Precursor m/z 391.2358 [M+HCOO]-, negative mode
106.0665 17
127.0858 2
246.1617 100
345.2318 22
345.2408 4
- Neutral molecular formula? C19H30N4O2
- Parent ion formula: C20H31N4O4-
- Which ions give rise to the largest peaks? 246.1617 C14H20N3O-; 106.0665 C7H8N-
- Candidate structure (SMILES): Cc1ccc(CCNC(=O)C2CCCN(C(=O)NCC(C)C)C2)cn1
- Instrument: Bruker timsTOF Pro 2
- Energy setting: stepped 20/40/60 eV
- Collision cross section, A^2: 198.8
